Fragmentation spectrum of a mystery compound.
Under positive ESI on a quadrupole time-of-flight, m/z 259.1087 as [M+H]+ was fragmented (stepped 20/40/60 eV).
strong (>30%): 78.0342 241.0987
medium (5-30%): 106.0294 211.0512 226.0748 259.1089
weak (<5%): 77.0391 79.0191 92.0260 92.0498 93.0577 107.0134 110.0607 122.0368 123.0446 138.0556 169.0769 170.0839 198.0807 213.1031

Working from [M+H]+: M = 259.1087 - 1.0073 = 258.1014 Da.
25 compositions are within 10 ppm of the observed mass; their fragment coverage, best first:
C14H14N2O3 +3.8 ppm, 94%
C7H14N8OS +1.1 ppm, 79%
C6H16ClFN6O2 +2.7 ppm, 66%
With C14H14N2O3, the peak at m/z 213.1031 becomes C13H13N2O+; with C7H14N8OS it stays unassigned.
Most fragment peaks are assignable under C14H14N2O3, so it is kept (+3.8 ppm, RDBE 9).
Explaining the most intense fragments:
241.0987 C14H13N2O2+, loss of water (H2O)
226.0748 C13H10N2O2+, loss of CH5O
211.0512 C12H7N2O2+, loss of C2H8O
138.0556 C7H8NO2+, loss of C7H7NO
106.0294 C6H4NO+, loss of C8H11NO2
93.0577 C6H7N+, loss of C8H8NO3
78.0342 C5H4N+, loss of C9H11NO3
Which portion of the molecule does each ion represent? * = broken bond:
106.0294 *C(=O)c1ccccn1
78.0342 *c1ccccn1
Answer: C14H14N2O3, COc1ccc(OC)c(NC(=O)c2ccccn2)c1
